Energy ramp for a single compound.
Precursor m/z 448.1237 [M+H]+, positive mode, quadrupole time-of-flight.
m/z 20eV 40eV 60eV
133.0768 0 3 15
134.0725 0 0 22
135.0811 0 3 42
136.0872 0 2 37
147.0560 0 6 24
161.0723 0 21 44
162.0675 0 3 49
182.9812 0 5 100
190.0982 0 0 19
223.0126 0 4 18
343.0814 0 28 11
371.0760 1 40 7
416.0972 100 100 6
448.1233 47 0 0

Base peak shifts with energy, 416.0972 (C20H23BrN3O2+) first, then 182.9812 (C8H8Br+) at the top of the ramp.
{"fragments": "416.0972 C20H23BrN3O2+, 371.0760 C19H20BrN2O+, 223.0126 C11H12Br+, 190.0982 C10H12N3O+, 182.9812 C8H8Br+, 162.0675 C8H8N3O+, 161.0723 C9H9N2O+, 147.0560 C8H7N2O+", "formula": "C21H26BrN3O3", "smiles": "COC(=O)c1cc2n(n1)CCCC2NC(=O)C(C)(C)Cc1ccc(Br)c(C)c1"}
